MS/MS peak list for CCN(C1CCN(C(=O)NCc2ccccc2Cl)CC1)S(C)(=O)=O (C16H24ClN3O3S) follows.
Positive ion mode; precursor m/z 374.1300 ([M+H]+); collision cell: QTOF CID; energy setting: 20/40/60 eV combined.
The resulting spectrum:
strong (>30%): 84.081 [C5H10N+] 251.095 [C13H16ClN2O+] 374.131 [C16H25ClN3O3S+]
medium (5-30%): 233.096 [C9H17N2O3S+] 207.117 125.016 [C7H6Cl+] 205.065
weak (<5%): 67.055 [C5H7+] 110.060 [C6H8NO+] 127.087 [C6H11N2O+]
